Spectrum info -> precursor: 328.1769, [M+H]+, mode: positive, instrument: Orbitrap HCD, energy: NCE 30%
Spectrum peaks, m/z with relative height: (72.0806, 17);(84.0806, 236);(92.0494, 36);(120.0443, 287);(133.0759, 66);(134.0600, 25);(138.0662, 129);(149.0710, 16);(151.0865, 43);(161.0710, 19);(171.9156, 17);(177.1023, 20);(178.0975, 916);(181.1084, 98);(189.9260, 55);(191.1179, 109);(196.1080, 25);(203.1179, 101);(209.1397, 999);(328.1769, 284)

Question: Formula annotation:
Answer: C17H21N5O2
Question: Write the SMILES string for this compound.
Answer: COc1nccnc1N1CCC(N(C)C(=O)Cc2cccnc2)C1
